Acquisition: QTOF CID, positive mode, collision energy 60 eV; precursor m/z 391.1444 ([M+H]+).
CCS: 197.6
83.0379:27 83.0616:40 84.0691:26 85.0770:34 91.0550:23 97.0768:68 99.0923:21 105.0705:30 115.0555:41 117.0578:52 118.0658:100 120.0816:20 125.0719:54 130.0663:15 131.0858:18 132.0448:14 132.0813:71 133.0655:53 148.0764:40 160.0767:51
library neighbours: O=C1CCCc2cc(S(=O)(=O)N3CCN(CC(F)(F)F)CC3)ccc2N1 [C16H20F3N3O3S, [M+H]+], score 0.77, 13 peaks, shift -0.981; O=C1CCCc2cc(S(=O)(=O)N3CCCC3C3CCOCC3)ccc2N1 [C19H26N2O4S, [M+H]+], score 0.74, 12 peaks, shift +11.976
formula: C18H22N4O4S
groups: lactam; tertiary amine; sulfonamide; benzene ring; piperazine
smiles: c1conc1CN1CCN(S(=O)(=O)c2ccc3c(c2)CCCC(=O)N3)CC1
name: 7-({4-[(1,2-oxazol-3-yl)methyl]piperazin-1-yl}sulfonyl)-2,3,4,5-tetrahydro-1H-1-benzazepin-2-one
